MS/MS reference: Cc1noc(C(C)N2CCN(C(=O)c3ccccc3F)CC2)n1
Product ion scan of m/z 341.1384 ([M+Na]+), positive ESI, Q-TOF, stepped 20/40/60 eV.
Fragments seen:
105.068 20
122.071 88
123.025 81
166.065 22
192.086 13
224.087 16
235.112 18
235.124 100
257.100 17
257.106 82
341.138 62
CCS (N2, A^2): 171.9
